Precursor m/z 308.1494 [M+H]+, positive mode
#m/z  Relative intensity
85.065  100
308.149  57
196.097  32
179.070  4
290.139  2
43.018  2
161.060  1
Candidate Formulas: C16H21NO5 (+0.5 ppm), C9H18F5N5O (-3.3 ppm), C17H17N5O (-3.9 ppm), C11H21F4NO4 (+4.7 ppm); 13 CHNOPSFCl formulas within 5 ppm
Formula: C16H21NO5
Smiles: OC(=O)c1ccc(CCNC(=O)C2(C)CCCO2)c(OC)c1
Name: 3-methoxy-4-{2-[(2-methyloxolan-2-yl)formamido]ethyl}benzoic acid
Instrument: Orbitrap ID-X
Collision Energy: 15% (normalized)
